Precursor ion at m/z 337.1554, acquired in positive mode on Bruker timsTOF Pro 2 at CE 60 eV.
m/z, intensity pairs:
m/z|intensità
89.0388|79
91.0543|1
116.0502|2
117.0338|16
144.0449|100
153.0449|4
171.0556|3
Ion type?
[M+H]+
Annotated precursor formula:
C20H21N2O3+
Fragment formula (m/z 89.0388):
C7H5+
Neutral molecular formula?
C20H20N2O3
Structure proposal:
Cc1cccc(OC(C)CNC(=O)c2cc3ccccc3c(=O)[nH]2)c1
